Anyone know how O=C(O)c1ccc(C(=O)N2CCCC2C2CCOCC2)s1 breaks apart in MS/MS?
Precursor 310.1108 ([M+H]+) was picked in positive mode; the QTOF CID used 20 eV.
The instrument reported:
79.054=2.8 C6H7+
93.070=5.9 C7H9+
95.086=4.9 C7H11+
109.101=24.8 C8H13+
120.044=4.9 C7H6NO+
121.102=29.5 C9H13+
154.980=32.1 C6H3O3S+
172.007=10.9 C6H6NO3S+
184.006=4.2 C7H6NO3S+
224.038=13.5 C10H10NO3S+
280.100=11.6 C14H18NO3S+
292.100=6.7 C15H18NO3S+
310.111=100.0 C15H20NO4S+
Collision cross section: 168.0
